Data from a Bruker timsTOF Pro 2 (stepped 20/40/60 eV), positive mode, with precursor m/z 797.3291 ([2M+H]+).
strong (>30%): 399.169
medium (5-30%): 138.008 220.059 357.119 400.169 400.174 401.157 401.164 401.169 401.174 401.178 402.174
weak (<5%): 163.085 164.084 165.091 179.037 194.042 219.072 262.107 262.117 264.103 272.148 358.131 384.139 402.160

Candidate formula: C20H23ClN6O. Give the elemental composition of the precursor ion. C40H47Cl2N12O2+. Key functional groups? lactam; benzene ring; pyrazole; aryl chloride. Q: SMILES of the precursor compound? CC(C)c1c(NC2CCN(c3cnn(C)c3)C2=O)cnn1-c1ccc(Cl)cc1.
